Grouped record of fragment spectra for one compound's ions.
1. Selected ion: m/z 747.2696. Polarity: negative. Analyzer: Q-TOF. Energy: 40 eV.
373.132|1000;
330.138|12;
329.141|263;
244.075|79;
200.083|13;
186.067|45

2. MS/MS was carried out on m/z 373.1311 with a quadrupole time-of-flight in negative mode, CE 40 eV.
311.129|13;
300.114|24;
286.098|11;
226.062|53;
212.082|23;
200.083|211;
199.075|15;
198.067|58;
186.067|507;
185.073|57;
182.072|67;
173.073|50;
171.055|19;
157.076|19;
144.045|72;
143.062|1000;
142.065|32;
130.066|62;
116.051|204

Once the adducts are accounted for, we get 374.1384 from 747.2696 as [2M-H]-, 374.1384 from 373.1311 as [M-H]-.
State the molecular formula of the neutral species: C21H18N4O3. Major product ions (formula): from the [M-H]- precursor, 200.083 C11H10N3O-; 186.067 C10H8N3O-; 144.045 C9H6NO-; 143.062 C9H7N2-; 116.051 C8H6N-. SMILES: O=C(NC(Cc1c[nH]c2ccccc12)C(=O)O)c1ccc(-n2cccn2)cc1.
